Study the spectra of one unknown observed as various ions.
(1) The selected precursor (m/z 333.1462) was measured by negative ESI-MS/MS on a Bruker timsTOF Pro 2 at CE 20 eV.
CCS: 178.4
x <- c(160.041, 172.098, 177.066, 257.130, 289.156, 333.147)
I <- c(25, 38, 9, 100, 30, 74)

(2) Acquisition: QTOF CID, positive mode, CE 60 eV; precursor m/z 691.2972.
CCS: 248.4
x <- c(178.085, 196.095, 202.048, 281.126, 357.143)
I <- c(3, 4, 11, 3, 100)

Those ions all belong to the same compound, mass 334.1535 from 333.1462 as [M-H]-; 334.1540 from 691.2972 as [2M+Na]+.
1. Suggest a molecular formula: C17H22N2O5
2. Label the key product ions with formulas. from the [M-H]- precursor, 289.156 C16H21N2O3-, 257.130 C15H17N2O2-, 177.066 C9H9N2O2-, 172.098 C8H14NO3-, 160.041 C9H6NO2-
3. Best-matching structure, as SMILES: COCC1(C(=O)O)CCCN(C(=O)CNC(=O)c2ccccc2)C1
4. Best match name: 3-(methoxymethyl)-1-[2-(phenylformamido)acetyl]piperidine-3-carboxylic acid
